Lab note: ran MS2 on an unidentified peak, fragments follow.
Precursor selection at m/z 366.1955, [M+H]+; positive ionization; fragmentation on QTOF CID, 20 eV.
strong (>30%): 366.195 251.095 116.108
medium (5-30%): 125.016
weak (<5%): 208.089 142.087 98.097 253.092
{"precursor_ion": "C19H29ClN3O2+", "fragments": "251.095 C13H16ClN2O+, 208.089 C12H15ClN+, 125.016 C7H6Cl+, 116.108 C6H14NO+", "formula": "C19H28ClN3O2", "rdbe": "7", "smiles": "CC(O)C1CCN(C(=O)NC2CCN(Cc3ccc(Cl)cc3)CC2)C1"}
